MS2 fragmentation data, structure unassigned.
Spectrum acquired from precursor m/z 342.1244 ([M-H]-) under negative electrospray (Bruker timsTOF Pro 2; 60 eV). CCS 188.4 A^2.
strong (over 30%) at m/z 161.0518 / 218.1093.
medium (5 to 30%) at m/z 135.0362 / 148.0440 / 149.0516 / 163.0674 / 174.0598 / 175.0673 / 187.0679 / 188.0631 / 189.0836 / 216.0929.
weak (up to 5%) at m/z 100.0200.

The [M-H]- assignment implies a neutral mass of 342.1244 + 1.0073 = 343.1317 Da.
Elemental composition C16H17F4N3O (+2.6 ppm, RDBE 8), picked from 57 formulas within 10 ppm.
Fragments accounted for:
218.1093 C12H13FN3-, loss of C4H3F3O
216.0929 C12H11FN3-, loss of C4H5F3O
188.0631 C10H7FN3-, loss of C6H9F3O
187.0679 C11H8FN2-, loss of C5H8F3NO
174.0598 C10H7FN2-, loss of C6H9F3NO
161.0518 C9H6FN2-, loss of C7H10F3NO
148.0440 C8H5FN2-, loss of C8H11F3NO
So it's O=C(CCC(F)(F)F)N1CCC(c2nc3c(F)cccc3[nH]2)CC1, which fits C16H17F4N3O.
